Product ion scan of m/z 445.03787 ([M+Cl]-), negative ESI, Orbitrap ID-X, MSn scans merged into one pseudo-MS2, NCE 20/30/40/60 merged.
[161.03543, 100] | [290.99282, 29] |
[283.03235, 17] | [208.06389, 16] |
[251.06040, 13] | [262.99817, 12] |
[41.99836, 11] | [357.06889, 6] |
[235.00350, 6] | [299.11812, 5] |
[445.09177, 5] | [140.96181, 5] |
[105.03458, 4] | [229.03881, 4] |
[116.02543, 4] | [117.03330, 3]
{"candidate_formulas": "C15H10F4N8S (-0.1 ppm), C17H16F2N4O2S2 (+0.5 ppm), C15H20Cl2F4O4 (+2.4 ppm), C14H20ClF4O5P (+2.8 ppm), C18H19ClN2O5S (-4.5 ppm); 123 CHNOPSFCl formulas within 5 ppm", "formula": "C17H16F2N4O2S2", "rdbe": "11", "groups": "sulfonamide; thioether; benzene ring; pyridine; pyrrolidine; aryl fluoride", "smiles": "O=S(=O)(c1cccn2c(SCc3cc(F)cc(F)c3)nnc12)N1CCCC1", "name": "1-[(3-{[(3,5-DIFLUOROPHENYL)METHYL]SULFANYL}-[1,2,4]TRIAZOLO[4,3-A]PYRIDIN-8-YL)SULFONYL]PYRROLIDINE"}
